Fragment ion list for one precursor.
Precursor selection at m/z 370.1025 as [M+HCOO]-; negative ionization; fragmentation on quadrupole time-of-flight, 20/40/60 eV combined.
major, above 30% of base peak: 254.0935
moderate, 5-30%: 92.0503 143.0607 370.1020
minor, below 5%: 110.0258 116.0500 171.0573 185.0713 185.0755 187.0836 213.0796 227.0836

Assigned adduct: [M+HCOO]-. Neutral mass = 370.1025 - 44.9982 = 325.1043 Da.
Q: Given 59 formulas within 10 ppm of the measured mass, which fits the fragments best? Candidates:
C8H14F3N9S -0.6 ppm, 100%
C10H12FN9O3 -1.3 ppm, 100%
C15H14F3N3O2 +1.5 ppm, 100%
C13H11N9O2 +2.2 ppm, 100%
C12H15N5O6 +6.3 ppm, 100%
The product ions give C15H14F3N3O2 and C13H11N9O2 the same support; formula: C15H14F3N3O2 (+1.5 ppm, RDBE 9).
Peak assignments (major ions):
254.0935 C14H12N3O2-, loss of C2H3F3O2
143.0607 C9H7N2-, loss of C7H8F3NO4
Pieces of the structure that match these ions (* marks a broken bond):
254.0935 *C1(O)CCN(C(=O)c2cnn(-c3ccccc3)c2)C1
143.0607 *c1cnn(-c2ccccc2)c1
The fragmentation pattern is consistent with O=C(c1cnn(-c2ccccc2)c1)N1CCC(O)(C(F)(F)F)C1, formula C15H14F3N3O2.
